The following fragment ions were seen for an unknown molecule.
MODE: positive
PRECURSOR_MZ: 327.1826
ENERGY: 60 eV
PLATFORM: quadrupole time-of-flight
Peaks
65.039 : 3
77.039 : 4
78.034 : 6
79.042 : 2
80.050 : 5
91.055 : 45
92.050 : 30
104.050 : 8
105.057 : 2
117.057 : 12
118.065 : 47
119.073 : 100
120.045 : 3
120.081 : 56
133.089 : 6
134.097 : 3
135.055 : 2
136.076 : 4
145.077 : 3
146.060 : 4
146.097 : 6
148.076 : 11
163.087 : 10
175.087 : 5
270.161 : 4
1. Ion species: [M+H]+
2. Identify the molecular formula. C18H22N4O2
3. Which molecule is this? 2-cyclopropyl-4-[(2S,3S)-2-methyl-3-(5-methyl-1,3,4-oxadiazol-2-yl)piperidine-1-carbonyl]pyridine
4. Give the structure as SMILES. c1(C(=O)N2CCCC(c3nnc(C)o3)C2C)ccnc(C2CC2)c1
